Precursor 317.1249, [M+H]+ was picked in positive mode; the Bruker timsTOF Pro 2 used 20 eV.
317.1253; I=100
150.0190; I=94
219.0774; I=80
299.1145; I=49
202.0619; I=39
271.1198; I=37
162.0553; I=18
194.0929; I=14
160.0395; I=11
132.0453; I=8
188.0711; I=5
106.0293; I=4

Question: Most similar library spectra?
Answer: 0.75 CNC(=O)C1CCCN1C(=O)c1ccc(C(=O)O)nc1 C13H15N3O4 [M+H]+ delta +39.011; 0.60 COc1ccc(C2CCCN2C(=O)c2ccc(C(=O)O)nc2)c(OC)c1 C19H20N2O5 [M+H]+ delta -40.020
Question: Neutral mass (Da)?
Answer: 316.1172
Question: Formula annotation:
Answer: C15H16N4O4
Question: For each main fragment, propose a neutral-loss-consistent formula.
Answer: 299.1145 C15H15N4O3+; 271.1198 C14H15N4O2+; 219.0774 C11H11N2O3+; 194.0929 C9H12N3O2+; 188.0711 C11H10NO2+; 160.0395 C9H6NO2+; 150.0190 C7H4NO3+; 132.0453 C8H6NO+
Question: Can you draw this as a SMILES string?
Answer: c1(CC)nc(C2CCCN2C(=O)c2ccc(C(=O)O)nc2)no1
Question: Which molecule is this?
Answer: 5-[2-(5-ethyl-1,2,4-oxadiazol-3-yl)pyrrolidine-1-carbonyl]pyridine-2-carboxylic acid
